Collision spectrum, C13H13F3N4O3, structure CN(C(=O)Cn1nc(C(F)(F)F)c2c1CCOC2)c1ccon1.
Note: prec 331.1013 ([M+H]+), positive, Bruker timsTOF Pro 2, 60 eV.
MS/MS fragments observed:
Intense: 175.049 [C7H6F3N2+] | Moderate: 205.059 [C8H8F3N2O+] / 155.042 / 148.038 / 128.032 / 127.036 / 106.053 / 105.046 / 101.020 / 82.030 | Faint: 149.034 / 134.022 / 111.056 / 108.025 / 78.035 / 77.040
CCS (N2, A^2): 164.1
